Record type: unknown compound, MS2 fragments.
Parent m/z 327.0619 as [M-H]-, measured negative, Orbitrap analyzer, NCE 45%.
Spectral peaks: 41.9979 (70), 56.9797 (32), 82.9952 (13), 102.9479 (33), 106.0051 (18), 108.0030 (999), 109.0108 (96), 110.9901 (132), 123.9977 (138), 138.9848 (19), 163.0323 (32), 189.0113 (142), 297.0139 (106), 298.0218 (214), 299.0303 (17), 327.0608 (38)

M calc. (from [M-H]-): 327.0619 + 1.0073 = 328.0692 Da
Candidates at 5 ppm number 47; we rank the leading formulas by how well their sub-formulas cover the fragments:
C17H16N2OS2 -3.7 ppm, 96%
C16H18ClFO2S -2.5 ppm, 93%
C11H15F3N2O4S -3.9 ppm, 91%
A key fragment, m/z 41.9979, matches CNO- derived from C17H16N2OS2 and has no counterpart in C16H18ClFO2S.
Consensus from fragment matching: C17H16N2OS2 (-3.7 ppm error, RDBE 11).
Here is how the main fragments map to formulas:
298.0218 C15H10N2OS2-, loss of C2H5
297.0139 C15H9N2OS2-, loss of C2H6
189.0113 C9H5N2OS-, loss of C8H10S
163.0323 C8H7N2S-, loss of C9H8OS
109.0108 C6H5S-, loss of C11H10N2OS
108.0030 C6H4S-, loss of C11H11N2OS
41.9979 CNO-, loss of C16H15NS2; cyanate
Explained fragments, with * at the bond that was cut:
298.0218 *Sc1cccc(C(=O)Nc2ccc3nc(C)sc3c2)c1
297.0139 *Sc1cccc(C(=O)Nc2ccc3nc(C)sc3c2)c1
189.0113 *C(=O)Nc1ccc2nc(C)sc2c1
163.0323 *Nc1ccc2nc(C)sc2c1
Note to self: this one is CCSc1cccc(C(=O)Nc2ccc3nc(C)sc3c2)c1, C17H16N2OS2.
